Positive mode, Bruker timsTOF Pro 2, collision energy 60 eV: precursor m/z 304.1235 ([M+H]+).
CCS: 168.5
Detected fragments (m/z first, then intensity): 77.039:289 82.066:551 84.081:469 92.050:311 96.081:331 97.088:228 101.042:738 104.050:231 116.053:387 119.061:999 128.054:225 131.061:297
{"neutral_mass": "303.1154", "candidate_formulas": "C9H12F3N9 (-1.8 ppm), C14H17N5OS (+2.8 ppm), C16H15F2N3O (-6.9 ppm), C13H21NO5S (+7.2 ppm), C16H18ClN3O (+7.9 ppm); 34 CHNOPSFCl formulas within 10 ppm", "formula": "C14H17N5OS", "fragments": "101.042 C5H9S+, 84.081 C5H10N+, 82.066 C5H8N+", "smiles": "n1nnc(CSC2CCCCNC2=O)n1-c1ccccc1"}
